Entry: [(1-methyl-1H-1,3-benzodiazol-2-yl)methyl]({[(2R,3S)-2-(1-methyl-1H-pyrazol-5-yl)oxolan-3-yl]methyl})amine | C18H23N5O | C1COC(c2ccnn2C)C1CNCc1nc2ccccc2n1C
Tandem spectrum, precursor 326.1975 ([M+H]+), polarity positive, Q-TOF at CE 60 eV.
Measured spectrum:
**ABUNDANT (> 30 %)** 145.0767
**LESS ABUNDANT (5–30 %)** 77.0385, 92.0497, 103.0421, 104.0488, 117.0572, 118.0654, 128.0493, 133.0765
**LOW ABUNDANCE (≤ 5 %)** 91.0543, 95.0609, 119.0604, 129.0448, 130.0522, 151.0865
Collision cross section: 173.9
